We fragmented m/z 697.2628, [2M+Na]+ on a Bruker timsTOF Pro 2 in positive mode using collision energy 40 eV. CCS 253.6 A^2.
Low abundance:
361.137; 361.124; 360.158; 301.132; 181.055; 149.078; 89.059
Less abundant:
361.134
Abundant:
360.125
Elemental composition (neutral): C15H20FN5OS. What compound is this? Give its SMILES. C(=O)(Nc1ccc(C)c(F)c1)C(C)Sc1nnc(N)n1C(C)C.
